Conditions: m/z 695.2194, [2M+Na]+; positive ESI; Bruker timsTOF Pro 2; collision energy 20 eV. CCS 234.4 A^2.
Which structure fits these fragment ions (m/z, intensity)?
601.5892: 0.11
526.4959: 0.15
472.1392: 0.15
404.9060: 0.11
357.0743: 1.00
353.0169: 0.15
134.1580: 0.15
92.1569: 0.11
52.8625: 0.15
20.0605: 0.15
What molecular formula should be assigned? C16H18ClFN4O. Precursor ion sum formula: C32H36Cl2F2N8NaO2+.
